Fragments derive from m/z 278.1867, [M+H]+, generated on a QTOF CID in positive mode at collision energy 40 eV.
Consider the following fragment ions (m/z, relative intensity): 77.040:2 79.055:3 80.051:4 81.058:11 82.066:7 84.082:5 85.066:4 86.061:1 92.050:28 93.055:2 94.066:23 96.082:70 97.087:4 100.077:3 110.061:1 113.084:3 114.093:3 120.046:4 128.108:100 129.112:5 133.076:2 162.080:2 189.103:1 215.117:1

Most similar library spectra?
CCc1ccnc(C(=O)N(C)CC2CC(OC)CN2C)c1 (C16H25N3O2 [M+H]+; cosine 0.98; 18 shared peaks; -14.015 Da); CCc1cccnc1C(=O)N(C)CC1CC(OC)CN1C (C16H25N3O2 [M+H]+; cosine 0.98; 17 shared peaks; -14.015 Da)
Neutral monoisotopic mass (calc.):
277.1790
Formula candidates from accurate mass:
C15H23N3O2 (+1.4 ppm), C12H24FN3O3 (-2.7 ppm), C13H28NO3P (-4.5 ppm), C14H28ClNO2 (-5.2 ppm); 7 CHNOPSFCl formulas within 10 ppm
Q: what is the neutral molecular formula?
C15H23N3O2
Annotate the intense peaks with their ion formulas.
128.108 C7H14NO+; 96.082 C6H10N+; 92.050 C6H6N+
Can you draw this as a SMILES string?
COC1CC(CN(C)C(=O)c2ncccc2C)N(C)C1
